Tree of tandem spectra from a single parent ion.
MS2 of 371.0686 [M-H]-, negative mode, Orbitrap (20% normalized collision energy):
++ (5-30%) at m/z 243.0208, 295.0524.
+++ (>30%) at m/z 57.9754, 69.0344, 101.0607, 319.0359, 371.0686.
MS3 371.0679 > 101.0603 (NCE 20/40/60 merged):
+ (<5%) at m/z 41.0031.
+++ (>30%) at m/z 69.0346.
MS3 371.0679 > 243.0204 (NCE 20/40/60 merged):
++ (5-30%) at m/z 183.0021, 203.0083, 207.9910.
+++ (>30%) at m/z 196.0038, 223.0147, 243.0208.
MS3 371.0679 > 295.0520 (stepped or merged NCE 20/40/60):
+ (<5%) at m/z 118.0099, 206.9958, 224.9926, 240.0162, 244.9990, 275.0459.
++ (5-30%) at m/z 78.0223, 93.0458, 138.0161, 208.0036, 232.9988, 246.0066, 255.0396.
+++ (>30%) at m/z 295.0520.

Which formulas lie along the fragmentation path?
C16H14F3N2O3S- -(C11H5F3N2OS)-> C5H9O2-
C16H14F3N2O3S- -(C2H4O3)-> C14H10F3N2S-
1. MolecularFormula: C16H15F3N2O3S
2. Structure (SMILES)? CCC(C(=O)Nc1nc(-c2c(F)cc(F)cc2F)c(C)s1)C(=O)OC
